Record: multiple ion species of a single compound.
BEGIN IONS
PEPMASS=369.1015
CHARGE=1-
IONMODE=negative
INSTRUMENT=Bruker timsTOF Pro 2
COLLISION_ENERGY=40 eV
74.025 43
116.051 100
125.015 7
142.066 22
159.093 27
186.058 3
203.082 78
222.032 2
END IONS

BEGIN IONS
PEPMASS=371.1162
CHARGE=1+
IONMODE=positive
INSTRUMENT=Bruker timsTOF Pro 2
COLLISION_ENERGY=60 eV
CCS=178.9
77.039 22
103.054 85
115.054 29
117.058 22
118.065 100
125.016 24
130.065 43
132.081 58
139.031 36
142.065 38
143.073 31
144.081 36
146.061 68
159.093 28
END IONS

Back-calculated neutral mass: 370.1088 from 369.1015 as [M-H]-, 370.1089 from 371.1162 as [M+H]+.
FORMULA	C20H19ClN2O3
FRAGMENTS	from the [M+H]+ precursor, 146.061 C9H8NO+; 132.081 C9H10N+; 130.065 C9H8N+; 118.065 C8H8N+; 103.054 C8H7+
SMILES	O=C(CCc1ccccc1Cl)NC(Cc1c[nH]c2ccccc12)C(=O)O
